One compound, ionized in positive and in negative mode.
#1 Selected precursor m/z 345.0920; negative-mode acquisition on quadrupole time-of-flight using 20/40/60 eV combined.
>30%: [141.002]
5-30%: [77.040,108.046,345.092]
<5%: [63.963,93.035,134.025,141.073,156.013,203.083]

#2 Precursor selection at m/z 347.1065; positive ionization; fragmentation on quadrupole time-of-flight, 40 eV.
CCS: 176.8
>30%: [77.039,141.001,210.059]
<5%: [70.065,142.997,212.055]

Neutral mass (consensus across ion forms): 346.0993 from 345.0920 as [M-H]-; 346.0992 from 347.1065 as [M+H]+
Formula: C17H18N2O4S
Fragments: from the [M+H]+ precursor, 210.059 C10H12NO2S+, 141.001 C6H5O2S+, 77.039 C6H5+
Smiles: O=C(Nc1ccccc1O)C1CCCN1S(=O)(=O)c1ccccc1
